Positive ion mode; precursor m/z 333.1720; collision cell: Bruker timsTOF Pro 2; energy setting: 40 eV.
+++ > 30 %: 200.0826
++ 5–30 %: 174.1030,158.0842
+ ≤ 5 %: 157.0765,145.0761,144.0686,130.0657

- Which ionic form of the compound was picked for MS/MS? [M+H]+
- Molecular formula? C20H20N4O
- Structure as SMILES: O=C(NCc1ccc(-n2ccnc2)cc1)NCC1Cc2ccccc21
